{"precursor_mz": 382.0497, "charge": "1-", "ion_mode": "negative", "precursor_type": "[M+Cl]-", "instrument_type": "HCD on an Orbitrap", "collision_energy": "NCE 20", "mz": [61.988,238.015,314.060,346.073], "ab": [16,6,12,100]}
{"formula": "C15H16F3NO3S", "fragments": "346.073 C15H15F3NO3S-", "groups": "sulfonamide, benzene ring, furan, trifluoromethyl", "smiles": "CC(Cc1ccco1)NS(=O)(=O)Cc1ccc(C(F)(F)F)cc1"}
